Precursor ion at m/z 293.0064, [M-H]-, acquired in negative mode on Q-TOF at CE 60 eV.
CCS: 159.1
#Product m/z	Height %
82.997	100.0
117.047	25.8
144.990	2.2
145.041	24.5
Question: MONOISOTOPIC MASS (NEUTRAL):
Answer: 294.0133
Question: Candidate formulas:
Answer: C12H10N2O3S2 (+1.3 ppm), C10H11ClO8 (-1.9 ppm), C7H16FO5PS2 (-8.2 ppm); 75 CHNOPSFCl formulas within 10 ppm
Question: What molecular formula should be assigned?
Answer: C12H10N2O3S2
Question: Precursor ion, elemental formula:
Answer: C12H9N2O3S2-
Question: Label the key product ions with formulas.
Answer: 145.041 C8H5N2O-, 117.047 C7H5N2-, 82.997 C4H3S-
Question: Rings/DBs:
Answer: 9
Question: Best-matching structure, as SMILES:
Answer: O=C1NCc2cccc(NS(=O)(=O)c3cccs3)c21
